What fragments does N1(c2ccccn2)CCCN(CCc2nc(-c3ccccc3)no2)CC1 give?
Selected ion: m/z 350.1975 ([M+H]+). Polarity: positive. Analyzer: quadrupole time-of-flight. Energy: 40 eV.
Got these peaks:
above 30% of base peak:
147.093 [C9H11N2+]
5-30%:
121.077 [C7H9N2+],135.093 [C8H11N2+],145.077 [C9H9N2+],190.135 [C11H16N3+]
below 5%:
107.061 [C6H7N2+],131.061 [C8H7N2+]
CCS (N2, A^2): 176.1
